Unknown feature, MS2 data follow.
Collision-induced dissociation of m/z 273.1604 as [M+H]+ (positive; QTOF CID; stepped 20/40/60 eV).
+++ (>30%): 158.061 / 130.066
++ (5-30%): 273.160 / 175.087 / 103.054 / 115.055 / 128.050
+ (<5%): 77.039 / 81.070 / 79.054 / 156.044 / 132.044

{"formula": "C16H20N2O2", "groups": "phenol; alcohol; secondary amine; benzene ring; pyridine", "smiles": "c1cccc2cc(CNC3(CO)CCCC3)c(O)nc12"}
